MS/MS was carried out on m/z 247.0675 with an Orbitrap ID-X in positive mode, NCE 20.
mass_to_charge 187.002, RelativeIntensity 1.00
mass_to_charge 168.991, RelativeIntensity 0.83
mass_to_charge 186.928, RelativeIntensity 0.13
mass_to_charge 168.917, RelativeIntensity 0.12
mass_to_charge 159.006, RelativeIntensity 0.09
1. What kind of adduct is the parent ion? [M+H-H2O]+
2. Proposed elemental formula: C13H10F2N2O2
